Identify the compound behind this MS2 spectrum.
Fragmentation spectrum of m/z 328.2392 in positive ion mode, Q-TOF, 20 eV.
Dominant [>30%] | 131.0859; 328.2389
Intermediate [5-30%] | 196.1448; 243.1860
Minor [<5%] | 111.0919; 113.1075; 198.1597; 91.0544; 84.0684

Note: [M+H]+ assumed; M = 328.2392 - 1.0073 = 327.2319 Da.
10 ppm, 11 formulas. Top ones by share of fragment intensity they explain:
C17H30FN3O2 -0.9 ppm, 21%
C20H29N3O +2.6 ppm, 98%
C13H26FN9 +7.3 ppm, 85%
C17H33N3OS -7.7 ppm, 21%
C20H29N3O was retained as the molecular formula: +2.6 ppm, RDBE 8, best fragment agreement.
What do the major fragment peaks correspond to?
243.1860 C16H23N2+, loss of C4H7NO
196.1448 C10H18N3O+, loss of C10H12
131.0859 C10H11+, loss of C10H19N3O
111.0919 C6H11N2+, loss of C14H19NO
Substructure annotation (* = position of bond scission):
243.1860 *C(C)N1CCN(CC(C)=Cc2ccccc2)CC1
196.1448 *N1CCN(C(C)C(=O)NC2CC2)CC1
131.0859 *CC(C)=Cc1ccccc1
111.0919 *C(C)N1CCN(*)CC1
Confirmed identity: N-cyclopropyl-2-[4-(2-methyl-3-phenylprop-2-en-1-yl)piperazin-1-yl]propanamide, C20H29N3O, CC(=Cc1ccccc1)CN1CCN(C(C)C(=O)NC2CC2)CC1
